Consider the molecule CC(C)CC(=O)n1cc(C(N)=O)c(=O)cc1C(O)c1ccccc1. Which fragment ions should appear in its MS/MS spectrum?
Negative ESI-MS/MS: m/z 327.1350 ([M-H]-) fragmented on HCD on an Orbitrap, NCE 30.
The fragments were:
strong (>30%): 225.066 243.076
medium (5-30%): 101.061 119.025 137.036 200.071 221.092 327.133
